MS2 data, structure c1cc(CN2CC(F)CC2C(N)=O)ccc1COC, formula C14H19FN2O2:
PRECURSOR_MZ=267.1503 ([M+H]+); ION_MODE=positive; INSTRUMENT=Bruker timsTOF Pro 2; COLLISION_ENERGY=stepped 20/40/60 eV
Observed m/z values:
peak_mz	rel. int.	label
77.039	10	C6H5+
79.054	7	C6H7+
91.054	41	C7H7+
103.054	14	C8H7+
105.070	27	C8H9+
119.049	22	C8H7O+
135.081	100	C9H11O+
190.103	4	C12H13FN+
222.129	4	C13H17FNO+
235.124	4	C13H16FN2O+
267.151	7	C14H20FN2O2+
Ion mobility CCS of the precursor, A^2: 161.8
